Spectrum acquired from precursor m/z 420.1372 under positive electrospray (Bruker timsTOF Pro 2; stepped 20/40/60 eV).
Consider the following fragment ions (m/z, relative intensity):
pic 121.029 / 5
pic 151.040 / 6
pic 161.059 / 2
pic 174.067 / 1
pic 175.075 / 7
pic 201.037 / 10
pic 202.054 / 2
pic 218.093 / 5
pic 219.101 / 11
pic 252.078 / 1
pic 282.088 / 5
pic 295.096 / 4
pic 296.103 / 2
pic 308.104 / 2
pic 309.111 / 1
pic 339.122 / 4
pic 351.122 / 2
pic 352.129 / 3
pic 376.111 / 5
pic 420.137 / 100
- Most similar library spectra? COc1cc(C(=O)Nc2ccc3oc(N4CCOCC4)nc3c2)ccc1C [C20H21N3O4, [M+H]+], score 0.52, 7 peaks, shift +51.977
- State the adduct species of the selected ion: [M+H]+
- Give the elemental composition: C20H19F2N3O5
- Formula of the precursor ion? C20H20F2N3O5+
- Which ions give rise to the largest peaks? 376.111 C18H16F2N3O4+; 201.037 C9H7F2O3+; 121.029 C7H5O2+
- What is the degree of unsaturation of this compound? 12
- Top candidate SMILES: COc1cc(C(=O)Nc2ccc3oc(N4CCOCC4)nc3c2)ccc1OC(F)F
